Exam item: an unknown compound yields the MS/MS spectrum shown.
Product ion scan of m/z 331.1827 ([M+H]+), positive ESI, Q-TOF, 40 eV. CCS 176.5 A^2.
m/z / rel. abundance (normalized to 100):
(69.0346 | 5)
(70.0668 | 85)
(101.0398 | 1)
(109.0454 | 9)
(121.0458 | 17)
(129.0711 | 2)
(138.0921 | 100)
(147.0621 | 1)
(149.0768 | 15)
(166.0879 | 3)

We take [M+H]+, so the intact neutral weighs 331.1827 - 1.0073 = 330.1754 Da.
At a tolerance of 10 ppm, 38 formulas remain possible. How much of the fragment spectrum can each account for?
C16H24F2N2O3 -0.2 ppm, 99%
C12H23FN8S +1.2 ppm, 98%
C19H23FN2O2 +3.2 ppm, 100%
C16H27FN2O2S -7.0 ppm, 99%
C12H20F2N8O +7.9 ppm, 99%
C19H23FN2O2 and C16H24F2N2O3 tie on the fragments. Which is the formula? C19H23FN2O2 (+3.2 ppm, RDBE 9).
Major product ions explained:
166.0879 C9H12NO2+, loss of C10H12FN
149.0768 C10H10F+, loss of C9H14N2O2
121.0458 C8H6F+, loss of C11H18N2O2
109.0454 C7H6F+, loss of C12H18N2O2; fluorobenzyl
70.0668 C4H8N+, loss of C15H16FNO2; pyrrolinium (proline/pyrrolidine immonium)
69.0346 C4H5O+, loss of C15H19FN2O
Substructures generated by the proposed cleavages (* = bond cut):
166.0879 *C(=O)C1CCCN1C(=O)C1CC1
149.0768 *CC1(c2ccc(F)cc2)CC1
69.0346 *C(=O)C1CC1
Answer: C19H23FN2O2, O=C(NCC1(c2ccc(F)cc2)CC1)C1CCCN1C(=O)C1CC1
